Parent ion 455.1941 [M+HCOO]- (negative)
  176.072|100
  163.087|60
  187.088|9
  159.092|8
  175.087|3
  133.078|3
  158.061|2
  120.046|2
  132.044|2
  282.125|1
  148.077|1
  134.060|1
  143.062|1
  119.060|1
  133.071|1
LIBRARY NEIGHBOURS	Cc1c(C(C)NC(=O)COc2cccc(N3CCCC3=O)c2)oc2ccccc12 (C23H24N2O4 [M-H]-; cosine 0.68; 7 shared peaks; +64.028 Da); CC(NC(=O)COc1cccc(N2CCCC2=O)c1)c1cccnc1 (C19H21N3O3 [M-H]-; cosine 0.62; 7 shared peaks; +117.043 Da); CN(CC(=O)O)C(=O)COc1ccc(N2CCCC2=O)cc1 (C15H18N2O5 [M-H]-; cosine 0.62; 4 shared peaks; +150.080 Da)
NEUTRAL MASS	410.1954
CANDIDATE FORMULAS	C21H34Cl2F2O (+1.0 ppm), C22H26N4O4 (+1.2 ppm), C10H29F2N8O5P (-1.9 ppm), C13H31N8O3PS (-4.5 ppm), C12H29F3N6O4S (+8.7 ppm); 103 CHNOPSFCl formulas within 10 ppm
FORMULA	C22H26N4O4
SMILES	O=C(COc1cccc(N2CCCC2=O)c1)NCc1ccc(N2CCOCC2)nc1
INSTRUMENT	Bruker timsTOF Pro 2
COLLISION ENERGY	60 eV
CCS	200.9
